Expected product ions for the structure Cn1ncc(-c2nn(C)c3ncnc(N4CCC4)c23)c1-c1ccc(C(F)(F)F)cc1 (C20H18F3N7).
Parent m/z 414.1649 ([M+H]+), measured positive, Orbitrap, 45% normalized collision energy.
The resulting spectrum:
m/z = 127.035; 168.062; 186.053; 228.112; 366.127; 386.134; 414.166
Intensity = 3; 2; 100; 2; 4; 36; 7
